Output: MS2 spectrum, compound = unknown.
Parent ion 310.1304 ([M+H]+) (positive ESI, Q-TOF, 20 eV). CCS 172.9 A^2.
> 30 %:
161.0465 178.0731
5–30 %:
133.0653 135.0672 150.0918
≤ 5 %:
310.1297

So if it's [M+H]+, the molecule itself is 310.1304 - 1.0073 = 309.1231 Da.
Accurate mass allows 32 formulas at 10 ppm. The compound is C16H15N5O2 (+1.8 ppm, 12 rings plus double bonds).
Annotated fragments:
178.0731 C7H8N5O+, loss of C9H8O
161.0465 C7H5N4O+, loss of C9H11NO
150.0918 C9H12NO+, loss of C7H4N4O
135.0672 C6H7N4+, loss of C10H9NO2
133.0653 C9H9O+, loss of C7H7N5O
ID: O=C(Nc1nc2ccccn2n1)NC1c2ccccc2CC1O  FORMULA: C16H15N5O2
